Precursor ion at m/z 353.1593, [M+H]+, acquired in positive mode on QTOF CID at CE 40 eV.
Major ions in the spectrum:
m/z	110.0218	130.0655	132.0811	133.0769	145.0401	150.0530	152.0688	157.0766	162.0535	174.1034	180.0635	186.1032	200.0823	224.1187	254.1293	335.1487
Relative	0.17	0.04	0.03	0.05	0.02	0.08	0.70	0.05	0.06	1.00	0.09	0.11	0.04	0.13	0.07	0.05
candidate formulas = C17H19F3N4O (+2.6 ppm), C10H22FN8O3P (-4.6 ppm), C12H26ClN6O2P (-6.6 ppm), C17H25ClN4S (+9.0 ppm); 58 CHNOPSFCl formulas within 10 ppm
formula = C17H19F3N4O
fragments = 224.1187 C14H14N3+; 152.0688 C6H9F3N+; 110.0218 C3H3F3N+
smiles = Cc1cc(NC(=O)C2CCN(CC(F)(F)F)C2)nn1-c1ccccc1
